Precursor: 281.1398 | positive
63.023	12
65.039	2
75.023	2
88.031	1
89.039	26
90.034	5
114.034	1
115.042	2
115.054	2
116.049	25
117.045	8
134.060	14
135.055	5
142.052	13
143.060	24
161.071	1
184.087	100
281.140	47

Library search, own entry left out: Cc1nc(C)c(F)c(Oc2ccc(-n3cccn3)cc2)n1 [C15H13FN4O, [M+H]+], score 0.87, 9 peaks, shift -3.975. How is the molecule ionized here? [M+H]+. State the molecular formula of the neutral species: C16H16N4O. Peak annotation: 143.060 C9H7N2+, 142.052 C9H6N2+, 135.055 C7H7N2O+, 117.045 C7H5N2+, 90.034 C6H4N+, 63.023 C5H3+. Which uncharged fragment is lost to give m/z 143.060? C7H10N2O. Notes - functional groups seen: benzene ring; pyrazole; pyrimidine. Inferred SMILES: CCc1cc(Oc2ccc(-n3cccn3)cc2)nc(C)n1. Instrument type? Orbitrap ID-X, MSn scans merged into one pseudo-MS2. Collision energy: merged NCE 20/40/45/60.
